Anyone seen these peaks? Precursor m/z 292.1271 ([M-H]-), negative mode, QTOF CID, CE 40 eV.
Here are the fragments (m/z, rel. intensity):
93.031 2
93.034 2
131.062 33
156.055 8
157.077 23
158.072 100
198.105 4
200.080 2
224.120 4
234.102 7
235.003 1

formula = C15H17F2N3O
groups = alcohol; aniline nitrogen; benzene ring; pyrimidine
smiles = Cc1ccc2ncnc(NC3CCCC(F)(F)C3O)c2c1
name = rac-(1R,6S)-2,2-difluoro-6-[(6-methylquinazolin-4-yl)amino]cyclohexan-1-ol
